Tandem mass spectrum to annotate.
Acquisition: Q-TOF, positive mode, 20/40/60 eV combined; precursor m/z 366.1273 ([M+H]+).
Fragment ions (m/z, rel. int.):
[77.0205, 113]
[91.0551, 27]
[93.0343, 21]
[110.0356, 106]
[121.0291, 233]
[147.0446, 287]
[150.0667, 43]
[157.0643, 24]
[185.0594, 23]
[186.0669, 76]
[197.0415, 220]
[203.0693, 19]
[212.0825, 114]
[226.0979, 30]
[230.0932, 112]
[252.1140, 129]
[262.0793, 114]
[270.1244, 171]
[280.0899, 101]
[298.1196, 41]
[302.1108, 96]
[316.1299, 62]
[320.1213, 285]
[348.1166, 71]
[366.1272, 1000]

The [M+H]+ assignment implies a neutral mass of 366.1273 - 1.0073 = 365.1200 Da.
Of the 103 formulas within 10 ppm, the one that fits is C17H17F2N3O4 (+3.6 ppm, RDBE 10).
Fragment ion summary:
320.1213 C16H16F2N3O2+, loss of formic acid (or H2O + CO) (CH2O2)
262.0793 C13H10F2N3O+, loss of C4H8O3
197.0415 C10H7F2O2+, loss of C7H11N3O2
147.0446 C9H7O2+, loss of C8H11F2N3O2
77.0205 C3H3F2+, loss of C14H15N3O4
The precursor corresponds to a C17H17F2N3O4 species with structure n1c(NC(=O)c2ccc(OC3CC3(F)F)cc2)ccn1C(C)(C)C(=O)O.
